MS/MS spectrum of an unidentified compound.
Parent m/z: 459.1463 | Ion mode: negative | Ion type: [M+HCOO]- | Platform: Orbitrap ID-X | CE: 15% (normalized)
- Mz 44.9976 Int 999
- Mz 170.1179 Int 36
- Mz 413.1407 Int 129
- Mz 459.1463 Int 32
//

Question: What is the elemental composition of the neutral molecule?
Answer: C20H28Cl2N2O3
Question: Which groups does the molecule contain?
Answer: urea; benzene ring; aryl chloride
Question: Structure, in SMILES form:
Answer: CC(C)(CNC(=O)N1CCOC2(CCOCC2)CC1)c1ccc(Cl)c(Cl)c1
